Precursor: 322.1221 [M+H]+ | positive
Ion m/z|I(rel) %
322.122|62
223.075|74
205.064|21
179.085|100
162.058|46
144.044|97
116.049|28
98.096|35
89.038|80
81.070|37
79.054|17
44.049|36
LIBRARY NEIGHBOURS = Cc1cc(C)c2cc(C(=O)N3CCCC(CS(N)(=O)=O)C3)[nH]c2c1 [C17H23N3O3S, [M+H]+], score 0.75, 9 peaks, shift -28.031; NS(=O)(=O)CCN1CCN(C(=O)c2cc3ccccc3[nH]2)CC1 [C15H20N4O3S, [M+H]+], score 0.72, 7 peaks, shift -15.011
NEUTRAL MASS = 321.1147
FORMULA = C15H19N3O3S
RDBE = 8
GROUPS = amide, sulfonamide, benzene ring, indole, piperidine
SMILES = NS(=O)(=O)CC1CCCN(C(=O)c2cc3ccccc3[nH]2)C1
INSTRUMENT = Orbitrap ID-X, MSn scans merged into one pseudo-MS2
COLLISION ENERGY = stepped or merged NCE 15/20/40/60
